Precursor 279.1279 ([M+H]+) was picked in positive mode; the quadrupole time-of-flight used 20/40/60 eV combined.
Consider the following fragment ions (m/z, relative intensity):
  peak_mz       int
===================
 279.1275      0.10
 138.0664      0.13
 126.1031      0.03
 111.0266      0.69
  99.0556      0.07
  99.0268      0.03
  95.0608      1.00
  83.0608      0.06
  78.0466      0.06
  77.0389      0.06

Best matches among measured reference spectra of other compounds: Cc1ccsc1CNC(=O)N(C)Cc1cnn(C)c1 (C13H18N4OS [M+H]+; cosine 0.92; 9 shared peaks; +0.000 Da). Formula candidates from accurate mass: C13H18N4OS (+1.8 ppm), C10H19FN4O2S (-2.3 ppm), C12H22O5S (+6.6 ppm), C13H15FN4O2 (+9.8 ppm); 21 CHNOPSFCl formulas within 10 ppm. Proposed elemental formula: C13H18N4OS. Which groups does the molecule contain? urea, thiophene, pyrazole. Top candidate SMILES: Cc1ccc(CNC(=O)N(C)Cc2cnn(C)c2)s1.
